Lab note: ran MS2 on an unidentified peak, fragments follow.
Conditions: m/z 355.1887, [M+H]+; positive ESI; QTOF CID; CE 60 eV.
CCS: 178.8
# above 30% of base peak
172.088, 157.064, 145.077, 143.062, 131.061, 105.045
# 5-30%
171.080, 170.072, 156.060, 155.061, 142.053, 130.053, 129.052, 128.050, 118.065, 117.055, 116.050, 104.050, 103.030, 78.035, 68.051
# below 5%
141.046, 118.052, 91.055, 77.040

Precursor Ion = C18H23N6O2+
Fragments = 172.088 C10H10N3+; 170.072 C10H8N3+; 155.061 C10H7N2+; 145.077 C9H9N2+; 143.062 C9H7N2+; 142.053 C9H6N2+; 131.061 C8H7N2+; 105.045 C6H5N2+
Formula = C18H22N6O2
Smiles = Cc1noc(C2CN(Cc3cn(C)nc3-c3cccnc3)CC(C)O2)n1
